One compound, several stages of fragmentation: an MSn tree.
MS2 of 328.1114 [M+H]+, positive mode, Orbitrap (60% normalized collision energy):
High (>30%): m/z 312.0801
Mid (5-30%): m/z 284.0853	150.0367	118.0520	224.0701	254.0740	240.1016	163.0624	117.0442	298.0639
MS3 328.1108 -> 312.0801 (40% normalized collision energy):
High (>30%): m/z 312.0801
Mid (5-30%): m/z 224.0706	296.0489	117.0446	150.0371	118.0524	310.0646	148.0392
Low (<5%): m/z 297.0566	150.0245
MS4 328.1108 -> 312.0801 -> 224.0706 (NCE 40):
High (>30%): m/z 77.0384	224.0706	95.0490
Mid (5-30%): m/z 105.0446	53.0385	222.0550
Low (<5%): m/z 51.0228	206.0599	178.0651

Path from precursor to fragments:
C17H18N3O2S+ -(CH4)-> C16H14N3O2S+
Question: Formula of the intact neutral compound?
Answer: C17H17N3O2S
Question: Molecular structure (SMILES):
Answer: COc1ccc(-c2nnc(SC)n2-c2ccccc2)cc1OC
